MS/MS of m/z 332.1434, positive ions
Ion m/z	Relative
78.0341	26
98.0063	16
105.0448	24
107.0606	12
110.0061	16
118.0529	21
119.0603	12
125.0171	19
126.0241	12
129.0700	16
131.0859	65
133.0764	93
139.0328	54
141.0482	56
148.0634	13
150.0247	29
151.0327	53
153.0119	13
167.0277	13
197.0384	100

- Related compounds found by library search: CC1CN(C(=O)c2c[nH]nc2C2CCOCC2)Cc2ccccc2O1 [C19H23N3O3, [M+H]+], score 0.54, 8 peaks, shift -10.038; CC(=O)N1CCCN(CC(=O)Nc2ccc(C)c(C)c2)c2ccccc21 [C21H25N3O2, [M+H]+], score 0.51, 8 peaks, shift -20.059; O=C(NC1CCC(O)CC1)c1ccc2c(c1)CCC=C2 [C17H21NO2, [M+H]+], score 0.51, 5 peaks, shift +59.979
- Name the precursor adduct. [M+H]+
- Formula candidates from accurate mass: C17H21N3O2S (+2.0 ppm), C9H25N5O4S2 (+4.0 ppm), C14H19F2N3O4 (+5.3 ppm), C19H22ClNO2 (+6.7 ppm); 53 CHNOPSFCl formulas within 10 ppm
- What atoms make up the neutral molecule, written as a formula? C17H21N3O2S
- Neutral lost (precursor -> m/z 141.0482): C11H13NO2
- Functional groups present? sulfonamide; benzene ring; pyridine; piperidine
- Structure, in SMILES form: C1CC(c2ccccc2C)CCN1c1ncccc1S(N)(=O)=O
- MS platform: Bruker timsTOF Pro 2
- Collision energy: 40 eV
- Collision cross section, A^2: 178.5
